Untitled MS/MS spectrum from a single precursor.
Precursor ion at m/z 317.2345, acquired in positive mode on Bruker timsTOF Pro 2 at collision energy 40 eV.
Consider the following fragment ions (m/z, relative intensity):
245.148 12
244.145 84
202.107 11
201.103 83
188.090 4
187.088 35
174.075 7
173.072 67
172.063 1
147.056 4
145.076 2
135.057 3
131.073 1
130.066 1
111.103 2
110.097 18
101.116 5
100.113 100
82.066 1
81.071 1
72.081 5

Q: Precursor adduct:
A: [M+H]+
Q: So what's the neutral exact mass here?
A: 316.2263
Q: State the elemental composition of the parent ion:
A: C18H29N4O+
Q: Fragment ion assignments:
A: 244.145 C14H18N3O+; 201.103 C12H13N2O+; 187.088 C11H11N2O+; 173.072 C10H9N2O+; 147.056 C8H7N2O+; 110.097 C7H12N+; 100.113 C6H14N+; 72.081 C4H10N+
Q: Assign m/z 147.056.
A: C8H7N2O+
Q: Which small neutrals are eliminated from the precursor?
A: C4H11N (diethylamine) to 244.145
Q: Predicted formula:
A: C18H28N4O
Q: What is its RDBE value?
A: 7
Q: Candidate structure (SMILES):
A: CCN(CC)CCN1CCC(n2c(=O)[nH]c3ccccc32)CC1
Q: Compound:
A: 1-{1-[2-(diethylamino)ethyl]piperidin-4-yl}-2,3-dihydro-1H-1,3-benzodiazol-2-one
